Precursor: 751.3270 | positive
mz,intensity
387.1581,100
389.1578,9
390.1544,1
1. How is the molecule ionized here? [2M+Na]+
2. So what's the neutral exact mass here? 364.1681
3. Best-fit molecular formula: C16H24N6O2S
4. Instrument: Bruker timsTOF Pro 2
5. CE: 20 eV
6. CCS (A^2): 266.3
